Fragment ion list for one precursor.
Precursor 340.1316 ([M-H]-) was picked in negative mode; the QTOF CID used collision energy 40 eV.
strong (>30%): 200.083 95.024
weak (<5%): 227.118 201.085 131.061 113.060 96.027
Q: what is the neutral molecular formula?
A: C18H19N3O4
Q: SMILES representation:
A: CC1(C)CC1(C(=O)O)C(=O)Nc1cccc(Cn2cccnc2=O)c1
Q: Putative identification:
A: 2,2-dimethyl-1-({3-[(2-oxo-1,2-dihydropyrimidin-1-yl)methyl]phenyl}carbamoyl)cyclopropane-1-carboxylic acid
